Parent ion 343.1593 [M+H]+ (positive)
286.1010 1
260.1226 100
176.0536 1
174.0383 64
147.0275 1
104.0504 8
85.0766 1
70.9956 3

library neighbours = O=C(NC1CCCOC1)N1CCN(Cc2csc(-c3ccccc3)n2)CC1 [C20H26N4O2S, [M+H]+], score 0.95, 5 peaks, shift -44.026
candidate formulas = C18H22N4OS (+1.7 ppm), C15H28F2O2S2 (+6.3 ppm), C20H20F2N2O (-6.9 ppm); 53 CHNOPSFCl formulas within 10 ppm
formula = C18H22N4OS
fragments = 260.1226 C14H18N3S+, 174.0383 C10H8NS+
groups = tertiary amine; urea; benzene ring; piperazine; thiazole
smiles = N1(Cc2csc(-c3ccccc3)n2)CCN(C(=O)NC2CC2)CC1
instrument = Bruker timsTOF Pro 2
collision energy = 20/40/60 eV combined
ccs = 184.0
